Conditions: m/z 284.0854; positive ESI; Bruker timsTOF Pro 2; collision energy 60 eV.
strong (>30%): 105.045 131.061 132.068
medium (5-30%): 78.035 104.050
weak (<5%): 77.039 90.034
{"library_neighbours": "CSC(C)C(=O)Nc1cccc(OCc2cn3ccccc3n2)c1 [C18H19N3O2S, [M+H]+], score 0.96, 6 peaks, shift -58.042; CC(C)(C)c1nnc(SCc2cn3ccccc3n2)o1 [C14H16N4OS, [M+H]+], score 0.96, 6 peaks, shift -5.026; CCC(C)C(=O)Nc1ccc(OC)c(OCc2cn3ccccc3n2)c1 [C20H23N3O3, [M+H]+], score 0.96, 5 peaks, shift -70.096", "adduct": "[M+H]+", "formula": "C15H13N3OS", "groups": "amide, thioether, benzene ring, pyridine, imidazole", "smiles": "NC(=O)c1ccc(SCc2cn3ccccc3n2)cc1"}
